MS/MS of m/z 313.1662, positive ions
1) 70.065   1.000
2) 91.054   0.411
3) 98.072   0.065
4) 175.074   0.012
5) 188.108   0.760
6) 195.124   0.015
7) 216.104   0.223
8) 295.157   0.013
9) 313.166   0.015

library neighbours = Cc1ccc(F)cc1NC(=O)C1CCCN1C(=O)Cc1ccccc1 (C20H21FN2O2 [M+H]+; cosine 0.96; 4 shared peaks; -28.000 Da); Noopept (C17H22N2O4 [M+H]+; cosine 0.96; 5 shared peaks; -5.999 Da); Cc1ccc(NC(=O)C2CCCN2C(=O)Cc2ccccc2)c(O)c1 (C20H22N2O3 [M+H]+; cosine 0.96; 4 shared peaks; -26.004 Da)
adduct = [M+H]+
candidate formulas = C17H20N4O2 (+1.0 ppm), C12H20F4N4O (+5.1 ppm), C11H25ClN4O4 (+8.0 ppm), C14H24N4O2S (-9.8 ppm); 31 CHNOPSFCl formulas within 10 ppm
formula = C17H20N4O2
precursor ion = C17H21N4O2+
smiles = C(C(=O)N1CCCC1C(=O)Nc1cc(C)n[nH]1)c1ccccc1
instrument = Bruker timsTOF Pro 2
collision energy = 20/40/60 eV combined
ccs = 176.7
